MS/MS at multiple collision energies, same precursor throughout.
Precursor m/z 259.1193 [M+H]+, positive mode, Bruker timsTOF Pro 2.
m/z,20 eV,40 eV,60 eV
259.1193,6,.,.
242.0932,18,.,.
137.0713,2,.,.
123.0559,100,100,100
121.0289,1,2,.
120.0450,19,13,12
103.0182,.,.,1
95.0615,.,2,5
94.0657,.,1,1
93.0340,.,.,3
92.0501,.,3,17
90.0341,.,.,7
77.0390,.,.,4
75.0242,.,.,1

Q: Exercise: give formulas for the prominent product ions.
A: 242.0932 C13H12N3O2+, 123.0559 C6H7N2O+, 120.0450 C7H6NO+, 92.0501 C6H6N+
Q: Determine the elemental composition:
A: C13H14N4O2
Q: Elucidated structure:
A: Cc1[nH]nc(C(=O)Nc2ccc(C(N)=O)cc2)c1C
Q: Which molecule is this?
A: N-(4-carbamoylphenyl)-4,5-dimethyl-1H-pyrazole-3-carboxamide
